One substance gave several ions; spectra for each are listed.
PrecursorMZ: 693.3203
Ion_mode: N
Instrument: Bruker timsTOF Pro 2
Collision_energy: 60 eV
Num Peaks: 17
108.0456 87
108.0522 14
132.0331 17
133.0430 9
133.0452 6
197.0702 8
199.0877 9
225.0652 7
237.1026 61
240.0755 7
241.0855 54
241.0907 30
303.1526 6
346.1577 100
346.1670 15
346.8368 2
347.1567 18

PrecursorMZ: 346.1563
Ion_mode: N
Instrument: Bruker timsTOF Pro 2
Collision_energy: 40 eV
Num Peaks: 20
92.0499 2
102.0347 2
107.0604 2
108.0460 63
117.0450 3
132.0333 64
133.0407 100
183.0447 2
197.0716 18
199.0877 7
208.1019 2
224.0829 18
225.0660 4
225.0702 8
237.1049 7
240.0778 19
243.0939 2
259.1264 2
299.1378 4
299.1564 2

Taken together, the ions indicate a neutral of 347.1638 from 693.3203 as [2M-H]-; 347.1636 from 346.1563 as [M-H]-.
Q: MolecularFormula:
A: C21H21N3O2
Q: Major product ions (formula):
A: from the [M-H]- precursor, 240.0778 C13H10N3O2-, 224.0829 C13H10N3O-, 133.0407 C7H5N2O-, 132.0333 C7H4N2O-, 108.0460 C6H6NO-
Q: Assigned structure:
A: Cc1ccccc1CNc1ccccc1NC(=O)c1c[nH]c(=O)cc1C
Q: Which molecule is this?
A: 4-methyl-N-(2-{[(2-methylphenyl)methyl]amino}phenyl)-6-oxo-1,6-dihydropyridine-3-carboxamide
